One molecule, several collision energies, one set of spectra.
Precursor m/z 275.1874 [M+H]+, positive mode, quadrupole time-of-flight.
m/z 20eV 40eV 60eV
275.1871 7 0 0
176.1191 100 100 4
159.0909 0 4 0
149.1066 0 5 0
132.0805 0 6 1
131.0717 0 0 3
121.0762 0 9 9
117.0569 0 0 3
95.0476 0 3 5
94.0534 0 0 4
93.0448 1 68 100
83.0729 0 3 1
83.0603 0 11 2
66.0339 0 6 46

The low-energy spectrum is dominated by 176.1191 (C10H14N3+), the high-energy spectrum by 93.0448 (C5H5N2+).
Formula: C15H22N4O
Smiles: O=C(NCC1CC1)C1(NCc2cncnc2)CCCC1
Name: N-(cyclopropylmethyl)-1-{[(pyrimidin-5-yl)methyl]amino}cyclopentane-1-carboxamide
